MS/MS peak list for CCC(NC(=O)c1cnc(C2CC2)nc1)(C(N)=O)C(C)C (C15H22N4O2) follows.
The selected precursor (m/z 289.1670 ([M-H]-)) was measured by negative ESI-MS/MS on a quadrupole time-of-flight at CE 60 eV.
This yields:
strong (>30%): 119.0617 111.0201 173.0600
medium (5-30%): 213.0792 125.0358
weak (<5%): 172.0520 227.0937 162.0667 161.0722 186.0665
Ion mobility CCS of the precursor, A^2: 173.1
